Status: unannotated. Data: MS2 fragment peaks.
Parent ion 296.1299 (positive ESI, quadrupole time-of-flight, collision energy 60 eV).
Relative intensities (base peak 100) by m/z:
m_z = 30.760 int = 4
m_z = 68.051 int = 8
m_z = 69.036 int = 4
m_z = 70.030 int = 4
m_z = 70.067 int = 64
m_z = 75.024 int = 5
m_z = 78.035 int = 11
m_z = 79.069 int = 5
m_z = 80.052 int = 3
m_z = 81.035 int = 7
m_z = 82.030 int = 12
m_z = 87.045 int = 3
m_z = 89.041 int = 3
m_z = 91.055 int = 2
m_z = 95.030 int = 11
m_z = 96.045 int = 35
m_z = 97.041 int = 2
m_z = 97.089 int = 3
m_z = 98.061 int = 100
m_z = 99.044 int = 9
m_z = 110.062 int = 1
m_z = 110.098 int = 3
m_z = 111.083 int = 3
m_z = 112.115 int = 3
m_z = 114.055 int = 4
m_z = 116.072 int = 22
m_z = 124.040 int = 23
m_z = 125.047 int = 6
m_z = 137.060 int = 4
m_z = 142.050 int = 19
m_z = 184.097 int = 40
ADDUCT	[M+H]+
FORMULA	C15H18FNO4
SMILES	O=C(O)C1CCN(C(=O)CCCOc2cccc(F)c2)C1
